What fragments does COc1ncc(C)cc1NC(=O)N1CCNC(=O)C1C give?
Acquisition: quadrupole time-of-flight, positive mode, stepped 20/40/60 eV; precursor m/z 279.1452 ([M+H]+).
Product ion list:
big peaks: 113.0714,150.0431,165.0668. mid-size peaks: 78.0339,79.0417,87.0918,94.0527,105.0452,106.0524,122.0487,141.0666,279.1457. small peaks: 71.0604,109.0764,115.0870,121.0403,133.0405,137.0719,139.0875,208.1085.
